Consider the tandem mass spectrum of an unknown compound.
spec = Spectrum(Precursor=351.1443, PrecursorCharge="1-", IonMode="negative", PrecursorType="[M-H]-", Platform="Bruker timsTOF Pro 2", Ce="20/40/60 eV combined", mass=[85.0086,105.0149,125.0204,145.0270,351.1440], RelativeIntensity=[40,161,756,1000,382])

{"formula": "C17H19F3N4O", "rdbe": "9", "smiles": "Cn1nccc1N1CCCC(NC(=O)c2cccc(C(F)F)c2F)C1"}
